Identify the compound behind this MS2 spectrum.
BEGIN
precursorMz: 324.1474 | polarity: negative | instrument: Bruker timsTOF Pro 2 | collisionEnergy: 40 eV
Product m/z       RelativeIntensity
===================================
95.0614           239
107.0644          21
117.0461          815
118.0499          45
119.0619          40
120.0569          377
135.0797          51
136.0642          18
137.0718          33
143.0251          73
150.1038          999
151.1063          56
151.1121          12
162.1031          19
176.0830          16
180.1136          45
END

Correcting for [M-H]-, the parent compound comes out at 324.1474 + 1.0073 = 325.1547 Da.
32 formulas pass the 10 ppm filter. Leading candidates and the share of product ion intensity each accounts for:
C14H20FN5O3 -1.0 ppm, 100%
C17H19N5O2 +2.5 ppm, 99%
C14H23N5O2S -7.9 ppm, 100%
C12H17F2N9 -8.7 ppm, 98%
C15H18F3N5 +10.0 ppm, 98%
Coverage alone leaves C17H19N5O2 and C14H20FN5O3 tied. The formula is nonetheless C17H19N5O2 (+2.5 ppm, RDBE 11).
Product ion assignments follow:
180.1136 C9H14N3O-, loss of C8H4N2O
150.1038 C8H12N3-, loss of C9H6N2O2
143.0251 C8H3N2O-, loss of C9H15N3O
137.0718 C7H9N2O-, loss of C10H9N3O
120.0569 C6H6N3-, loss of C11H12N2O2
119.0619 C7H7N2-, loss of C10H11N3O2
117.0461 C7H5N2-, loss of C10H13N3O2
95.0614 C5H7N2-, loss of C12H11N3O2
Possible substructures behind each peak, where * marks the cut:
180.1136 *N1CCOCC1c1c(C)n[nH]c1C
143.0251 *C(=O)Nc1ccc(C#N)cc1
137.0718 *OCC(*)c1c(C)n[nH]c1C
119.0619 *Nc1ccc(C#N)cc1
Candidate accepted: Cc1n[nH]c(C)c1C1COCCN1C(=O)Nc1ccc(C#N)cc1, C17H19N5O2.
